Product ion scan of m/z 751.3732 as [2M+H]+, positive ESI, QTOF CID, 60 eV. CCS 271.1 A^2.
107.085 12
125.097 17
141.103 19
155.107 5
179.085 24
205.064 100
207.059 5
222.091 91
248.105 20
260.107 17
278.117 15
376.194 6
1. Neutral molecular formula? C16H29N3O5S
2. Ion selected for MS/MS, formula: C32H59N6O10S2+
3. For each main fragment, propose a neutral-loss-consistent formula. 248.105 C9H18N3O3S+, 205.064 C7H13N2O3S+, 141.103 C7H13N2O+, 125.097 C8H13O+, 107.085 C8H11+
4. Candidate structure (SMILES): CCNS(=O)(=O)C1CCN(C(=O)NC2CCOC3(CCOCC3)C2)C1
